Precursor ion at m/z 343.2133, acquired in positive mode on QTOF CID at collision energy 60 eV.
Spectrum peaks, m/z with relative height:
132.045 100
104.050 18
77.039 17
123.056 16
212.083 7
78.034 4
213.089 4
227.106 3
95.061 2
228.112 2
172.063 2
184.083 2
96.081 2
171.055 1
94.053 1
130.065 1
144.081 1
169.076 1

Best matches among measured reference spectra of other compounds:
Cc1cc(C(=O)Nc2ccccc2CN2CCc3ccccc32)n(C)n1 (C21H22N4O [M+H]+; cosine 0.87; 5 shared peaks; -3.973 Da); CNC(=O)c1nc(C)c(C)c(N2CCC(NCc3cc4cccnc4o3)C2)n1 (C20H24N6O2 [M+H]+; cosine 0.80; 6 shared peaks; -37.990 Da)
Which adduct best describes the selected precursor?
[M+H]+
Neutral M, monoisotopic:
342.2056
Write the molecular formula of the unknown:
C19H26N4O2
Formula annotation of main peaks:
212.083 C12H10N3O+, 132.045 C8H6NO+, 123.056 C6H7N2O+, 104.050 C7H6N+, 78.034 C5H4N+, 77.039 C6H5+
What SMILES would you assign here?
Cc1cc(C(=O)Nc2cccc(CN3CCC(CO)CC3)c2)n(C)n1
